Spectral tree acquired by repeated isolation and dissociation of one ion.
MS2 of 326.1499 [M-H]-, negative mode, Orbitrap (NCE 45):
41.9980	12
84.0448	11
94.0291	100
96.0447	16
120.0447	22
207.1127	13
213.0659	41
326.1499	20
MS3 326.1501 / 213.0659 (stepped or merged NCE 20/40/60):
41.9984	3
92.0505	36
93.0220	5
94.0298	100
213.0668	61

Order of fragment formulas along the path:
C18H20N3O3-, minus C6H11NO gives C12H9N2O2-
1. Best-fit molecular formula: C18H21N3O3
2. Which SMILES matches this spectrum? O=C(Nc1ccccc1)c1ccc(=O)n(CCN2CCOCC2)c1
3. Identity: 1-[2-(MORPHOLIN-4-YL)ETHYL]-6-OXO-N-PHENYL-1,6-DIHYDROPYRIDINE-3-CARBOXAMIDE
